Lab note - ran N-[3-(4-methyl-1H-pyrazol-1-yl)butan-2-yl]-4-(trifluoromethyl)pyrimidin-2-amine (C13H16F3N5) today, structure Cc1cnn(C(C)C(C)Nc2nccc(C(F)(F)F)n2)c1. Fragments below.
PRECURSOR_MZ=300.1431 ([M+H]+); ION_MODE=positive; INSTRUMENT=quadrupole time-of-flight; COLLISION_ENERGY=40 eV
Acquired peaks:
	83.061,5 C4H7N2+
	94.041,2 C4H4N3+
	117.026,5
	144.038,45 C5H4F2N3+
	156.037,3 C6H4F2N3+
	157.058,2 C7H7F2N2+
	163.048,2
	164.044,100 C5H5F3N3+
	176.044,35 C6H5F3N3+
	177.064,7
	190.059,4 C7H7F3N3+
	201.064,6 C9H8F3N2+
	218.091,37 C9H11F3N3+
Collision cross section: 159.5
